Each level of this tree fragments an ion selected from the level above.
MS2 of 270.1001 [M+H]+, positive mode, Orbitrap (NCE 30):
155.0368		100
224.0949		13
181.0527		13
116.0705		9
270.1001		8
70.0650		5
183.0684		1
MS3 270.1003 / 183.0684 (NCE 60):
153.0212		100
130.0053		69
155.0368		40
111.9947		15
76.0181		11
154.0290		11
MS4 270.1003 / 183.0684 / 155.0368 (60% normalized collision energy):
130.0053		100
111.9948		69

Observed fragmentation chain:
C12H17ClN3O2+, minus C3H5NO2 gives C9H12ClN2+, minus C2H4 gives C7H8ClN2+
Question: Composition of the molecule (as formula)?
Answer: C12H16ClN3O2
Question: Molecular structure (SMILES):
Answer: CC(C(=O)O)N1CCN(c2ccc(Cl)cn2)CC1
